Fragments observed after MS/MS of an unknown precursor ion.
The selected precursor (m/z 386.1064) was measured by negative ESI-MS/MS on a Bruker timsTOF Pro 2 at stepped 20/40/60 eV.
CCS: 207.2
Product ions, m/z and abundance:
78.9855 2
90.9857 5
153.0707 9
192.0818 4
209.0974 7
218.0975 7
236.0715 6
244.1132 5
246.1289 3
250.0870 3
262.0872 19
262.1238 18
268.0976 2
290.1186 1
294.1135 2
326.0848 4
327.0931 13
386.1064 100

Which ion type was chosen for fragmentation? [M-H]-
Formula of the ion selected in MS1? C20H20NO5S-
Elemental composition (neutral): C20H21NO5S
What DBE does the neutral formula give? 11
In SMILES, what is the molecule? COC(=O)C1(NC(=O)c2ccc(-c3ccccc3)cc2)CCS(=O)(=O)CC1
